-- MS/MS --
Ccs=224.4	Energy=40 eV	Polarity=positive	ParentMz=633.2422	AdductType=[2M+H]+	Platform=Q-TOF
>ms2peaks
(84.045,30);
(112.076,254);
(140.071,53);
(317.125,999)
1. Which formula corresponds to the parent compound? C15H16N4O4
2. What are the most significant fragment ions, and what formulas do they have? 317.125 C15H17N4O4+; 112.076 C6H10NO+; 84.045 C4H6NO+
3. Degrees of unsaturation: 10
4. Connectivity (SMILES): CCN1CC(c2nc(-c3cc([N+](=O)[O-])ccc3C)no2)CC1=O
